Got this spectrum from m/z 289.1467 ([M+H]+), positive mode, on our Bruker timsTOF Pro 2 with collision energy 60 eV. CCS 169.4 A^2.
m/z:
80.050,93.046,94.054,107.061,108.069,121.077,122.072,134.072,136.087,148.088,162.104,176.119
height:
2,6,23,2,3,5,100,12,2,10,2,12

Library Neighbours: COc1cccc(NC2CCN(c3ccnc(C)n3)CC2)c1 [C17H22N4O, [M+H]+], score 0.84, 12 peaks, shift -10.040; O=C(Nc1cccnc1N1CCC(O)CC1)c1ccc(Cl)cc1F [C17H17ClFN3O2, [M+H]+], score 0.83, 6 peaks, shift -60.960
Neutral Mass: 288.1386
Candidate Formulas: C12H18F2N4O2 (-1.2 ppm), C15H17FN4O (+2.7 ppm), C16H26Cl2 (-6.0 ppm), C10H23F2N2O3P (-7.0 ppm), C8H14F2N10 (+8.1 ppm); 22 CHNOPSFCl formulas within 10 ppm
Formula: C15H17FN4O
Precursor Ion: C15H18FN4O+
Smiles: Cc1cc(N2CCC(Oc3ncccc3F)CC2)ncn1
